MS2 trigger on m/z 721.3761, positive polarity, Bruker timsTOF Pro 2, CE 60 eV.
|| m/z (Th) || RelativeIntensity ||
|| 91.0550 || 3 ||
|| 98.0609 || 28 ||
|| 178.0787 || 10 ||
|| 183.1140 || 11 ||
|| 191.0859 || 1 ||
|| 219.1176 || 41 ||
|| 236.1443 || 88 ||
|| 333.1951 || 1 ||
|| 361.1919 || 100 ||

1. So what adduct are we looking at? [2M+H]+
2. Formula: C23H24N2O2
3. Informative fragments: 91.0550 = benzyl/tropylium
4. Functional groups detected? amide; lactam; benzene ring
5. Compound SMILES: O=C1CCCC(C(=O)NCC2CC3c4ccccc4C2c2ccccc23)N1
